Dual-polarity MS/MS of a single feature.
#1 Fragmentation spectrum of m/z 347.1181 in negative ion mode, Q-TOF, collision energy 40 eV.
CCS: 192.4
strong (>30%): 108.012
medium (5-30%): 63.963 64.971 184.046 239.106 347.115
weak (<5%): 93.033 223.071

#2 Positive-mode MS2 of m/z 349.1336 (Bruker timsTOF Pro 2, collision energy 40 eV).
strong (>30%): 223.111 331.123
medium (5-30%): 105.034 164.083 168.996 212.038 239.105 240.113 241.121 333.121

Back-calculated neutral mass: 348.1254 from 347.1181 as [M-H]-; 348.1263 from 349.1336 as [M+H]+.
What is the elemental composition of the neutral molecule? C16H20N4O3S. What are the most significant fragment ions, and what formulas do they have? from the [M+H]+ precursor, 331.123 C16H19N4O2S+, 240.113 C14H14N3O+, 212.038 C9H10NO3S+, 168.996 C7H5O3S+, 164.083 C8H10N3O+. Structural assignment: CN(C)S(=O)(=O)c1cccc(C(=O)Nc2cc(C3CC3)n(C)n2)c1.
